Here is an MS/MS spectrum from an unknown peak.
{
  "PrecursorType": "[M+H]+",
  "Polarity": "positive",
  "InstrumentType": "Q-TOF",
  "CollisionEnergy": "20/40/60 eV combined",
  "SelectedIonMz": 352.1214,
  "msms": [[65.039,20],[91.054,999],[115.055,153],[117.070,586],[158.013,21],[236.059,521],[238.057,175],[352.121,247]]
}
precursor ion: C20H19ClN3O+
formula: C20H18ClN3O
groups: benzene ring, aryl chloride
smiles: O=c1c(Cl)c(NC2CCc3ccccc32)cnn1Cc1ccccc1
